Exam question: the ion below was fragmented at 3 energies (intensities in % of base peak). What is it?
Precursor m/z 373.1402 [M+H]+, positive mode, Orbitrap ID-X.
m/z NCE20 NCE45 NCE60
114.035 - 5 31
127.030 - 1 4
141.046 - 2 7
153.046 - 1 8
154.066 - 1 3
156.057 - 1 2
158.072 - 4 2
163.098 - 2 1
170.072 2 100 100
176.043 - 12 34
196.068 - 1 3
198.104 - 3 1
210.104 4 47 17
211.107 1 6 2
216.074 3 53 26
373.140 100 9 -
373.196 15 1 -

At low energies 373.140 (C15H17F4N6O+) dominates the spectrum; 170.072 (C7H9FN3O+) does so at high energies.
Which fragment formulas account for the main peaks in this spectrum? 216.074 C9H9F3N3+; 210.104 C10H13FN3O+; 176.043 C6H5F3N3+; 170.072 C7H9FN3O+. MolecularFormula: C15H16F4N6O. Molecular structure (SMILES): Cc1nc(N(C)CC2CN(c3cc(C(F)(F)F)ncn3)C2)[nH]c(=O)c1F.
